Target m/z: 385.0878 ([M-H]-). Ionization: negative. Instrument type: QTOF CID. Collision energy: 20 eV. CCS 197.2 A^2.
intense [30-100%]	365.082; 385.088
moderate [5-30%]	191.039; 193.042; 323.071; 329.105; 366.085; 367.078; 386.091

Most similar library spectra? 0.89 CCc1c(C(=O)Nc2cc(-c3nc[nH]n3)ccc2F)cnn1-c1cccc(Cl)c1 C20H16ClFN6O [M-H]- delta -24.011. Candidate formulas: C21H20Cl2N2O (-0.5 ppm), C19H16ClFN4O2 (+1.3 ppm), C11H14F4N6O5 (-2.9 ppm), C14H16ClF5N4O (+4.7 ppm); 184 CHNOPSFCl formulas within 10 ppm. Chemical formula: C19H16ClFN4O2. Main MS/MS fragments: 365.082 C19H14ClN4O2-, 329.105 C19H13N4O2-, 193.042 C9H6FN2O2-. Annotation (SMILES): CC(=O)Nc1ccc(F)c(NC(=O)c2cnn(-c3ccccc3Cl)c2C)c1.
